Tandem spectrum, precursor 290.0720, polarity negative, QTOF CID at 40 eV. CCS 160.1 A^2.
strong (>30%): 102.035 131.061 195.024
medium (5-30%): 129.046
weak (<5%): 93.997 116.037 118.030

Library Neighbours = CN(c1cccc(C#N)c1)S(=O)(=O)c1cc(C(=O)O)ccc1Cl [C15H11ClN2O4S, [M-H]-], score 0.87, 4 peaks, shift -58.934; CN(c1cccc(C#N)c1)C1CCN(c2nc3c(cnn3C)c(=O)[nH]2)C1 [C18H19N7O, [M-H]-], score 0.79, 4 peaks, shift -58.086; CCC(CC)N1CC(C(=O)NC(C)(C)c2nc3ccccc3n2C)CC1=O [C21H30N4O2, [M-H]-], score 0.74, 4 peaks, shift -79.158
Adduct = [M-H]-
Neutral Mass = 291.0790
Formula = C12H13N5O2S
Precursor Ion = C12H12N5O2S-
Fragments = 195.024 C8H7N2O2S-; 102.035 C7H4N-
Smiles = Cc1n[nH]c(CN(C)S(=O)(=O)c2cccc(C#N)c2)n1
Name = 3-cyano-N-methyl-N-[(3-methyl-1H-1,2,4-triazol-5-yl)methyl]benzene-1-sulfonamide
